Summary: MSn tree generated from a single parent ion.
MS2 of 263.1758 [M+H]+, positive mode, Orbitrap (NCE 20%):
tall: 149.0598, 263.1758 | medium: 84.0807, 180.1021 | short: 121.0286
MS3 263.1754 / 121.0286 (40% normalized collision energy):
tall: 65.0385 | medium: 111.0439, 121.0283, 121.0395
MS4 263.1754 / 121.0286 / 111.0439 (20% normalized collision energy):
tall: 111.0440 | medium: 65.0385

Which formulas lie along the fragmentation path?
C15H23N2O2+, minus C8H18N2 gives C7H5O2+
Formula: C15H22N2O2
Name: 4-ethoxy-N-methyl-N-piperidin-4-ylbenzamide
Smiles: CCOc1ccc(C(=O)N(C)C2CCNCC2)cc1
